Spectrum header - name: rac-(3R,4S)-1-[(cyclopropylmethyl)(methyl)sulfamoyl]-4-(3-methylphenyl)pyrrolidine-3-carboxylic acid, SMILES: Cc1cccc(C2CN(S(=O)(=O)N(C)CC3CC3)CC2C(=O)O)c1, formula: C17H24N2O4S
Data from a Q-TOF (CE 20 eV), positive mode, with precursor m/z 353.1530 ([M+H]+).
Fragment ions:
- low abundance, up to 5%: 158.0967 [C11H12N+] / 160.1120 [C11H14N+] / 177.0691 [C6H13N2O2S+] / 186.0914 [C12H12NO+] / 202.0864 [C12H12NO2+] / 242.1539 / 268.0636 [C12H14NO4S+]
- less abundant, 5 to 30%: 131.0856 [C10H11+] / 159.0804 [C11H11O+] / 203.0941 [C12H13NO2+] / 218.1179 / 222.0584 [C11H12NO2S+] / 250.0538 [C12H12NO3S+] / 293.0957 [C14H17N2O3S+] / 299.1063 [C13H19N2O4S+] / 311.1063 [C14H19N2O4S+] / 335.1426 [C17H23N2O3S+] / 353.1531 [C17H25N2O4S+]
- abundant, over 30%: 188.1072 [C12H14NO+] / 281.0956 [C13H17N2O3S+]
